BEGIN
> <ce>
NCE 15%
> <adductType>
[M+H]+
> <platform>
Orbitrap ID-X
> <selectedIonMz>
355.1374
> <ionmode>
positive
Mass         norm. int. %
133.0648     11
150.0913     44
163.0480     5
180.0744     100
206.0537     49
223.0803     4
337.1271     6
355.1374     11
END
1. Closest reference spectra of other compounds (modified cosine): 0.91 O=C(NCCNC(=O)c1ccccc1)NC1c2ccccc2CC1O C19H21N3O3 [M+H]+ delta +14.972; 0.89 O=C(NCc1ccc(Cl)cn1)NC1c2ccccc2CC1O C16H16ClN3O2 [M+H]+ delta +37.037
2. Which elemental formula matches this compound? C16H17F3N4O2
3. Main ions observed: 206.0537 C7H7F3N3O+; 180.0744 C6H9F3N3+; 150.0913 C9H12NO+
4. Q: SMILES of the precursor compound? C(F)(F)(F)Cn1ccnc1CNC(=O)NC1c2ccccc2CC1O
